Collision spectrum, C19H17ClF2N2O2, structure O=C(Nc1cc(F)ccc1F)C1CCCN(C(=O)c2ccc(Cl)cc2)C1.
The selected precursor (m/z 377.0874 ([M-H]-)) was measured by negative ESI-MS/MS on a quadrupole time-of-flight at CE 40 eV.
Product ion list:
|mass|Relative intensity|Annotation|
|---:|---:|---:|
|108.0246|3|C6H3FN-|
|109.0085|2||
|111.0016|30||
|128.0319|100|C6H4F2N-|
|136.0207|15|C7H3FNO-|
|153.0102|7||
|154.0066|26|C7H5ClNO-|
|168.0211|4||
|176.0531|5||
|177.0476|17||
|180.0234|59||
|190.0663|28||
|190.0747|4|C10H10N2O2-|
|202.0683|7||
|220.0535|11|C12H11ClNO-|
|232.0532|8|C13H11ClNO-|
|245.0731|3|C13H10FN2O2-|
|248.0473|5||
|357.0833|30|C19H15ClFN2O2-|
|377.0942|4||
CCS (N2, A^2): 192.1
